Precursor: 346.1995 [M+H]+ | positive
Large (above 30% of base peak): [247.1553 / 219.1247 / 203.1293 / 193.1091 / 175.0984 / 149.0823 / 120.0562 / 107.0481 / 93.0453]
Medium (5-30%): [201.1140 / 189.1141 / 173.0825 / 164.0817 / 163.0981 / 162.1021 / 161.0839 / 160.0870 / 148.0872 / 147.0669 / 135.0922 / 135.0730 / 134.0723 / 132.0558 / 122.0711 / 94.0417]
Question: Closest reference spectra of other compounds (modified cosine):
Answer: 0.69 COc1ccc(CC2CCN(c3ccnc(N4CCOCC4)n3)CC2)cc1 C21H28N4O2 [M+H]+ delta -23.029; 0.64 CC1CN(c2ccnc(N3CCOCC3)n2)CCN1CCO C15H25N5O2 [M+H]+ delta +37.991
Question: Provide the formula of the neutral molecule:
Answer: C16H23N7O2
Question: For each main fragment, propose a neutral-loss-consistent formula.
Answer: 247.1553 C13H19N4O+; 203.1293 C11H15N4+; 175.0984 C9H11N4+
Question: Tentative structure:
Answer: OCc1cn(C2CCCN(c3ccnc(N4CCOCC4)n3)C2)nn1
Question: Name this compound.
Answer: (1-{1-[2-(morpholin-4-yl)pyrimidin-4-yl]piperidin-3-yl}-1H-1,2,3-triazol-4-yl)methanol
Question: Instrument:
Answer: Bruker timsTOF Pro 2
Question: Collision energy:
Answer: 60 eV
Question: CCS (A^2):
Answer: 175.8
